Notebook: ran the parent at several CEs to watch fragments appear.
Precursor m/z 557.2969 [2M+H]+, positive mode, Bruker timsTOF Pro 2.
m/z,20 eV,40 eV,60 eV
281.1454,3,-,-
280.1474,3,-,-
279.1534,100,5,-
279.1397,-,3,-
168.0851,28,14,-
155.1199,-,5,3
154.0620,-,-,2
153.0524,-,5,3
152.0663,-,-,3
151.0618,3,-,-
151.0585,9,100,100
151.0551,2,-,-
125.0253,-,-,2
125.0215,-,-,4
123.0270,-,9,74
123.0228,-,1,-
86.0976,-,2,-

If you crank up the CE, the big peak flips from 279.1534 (C15H23N2OS+) to 151.0585 (C9H11S+).
1. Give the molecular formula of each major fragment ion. 279.1534 C15H23N2OS+, 168.0851 C9H14NS+, 151.0585 C9H11S+, 123.0270 C7H7S+
2. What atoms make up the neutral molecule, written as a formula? C15H22N2OS
3. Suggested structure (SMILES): Cc1ccc(SCCNC(=O)NC2CCCC2)cc1
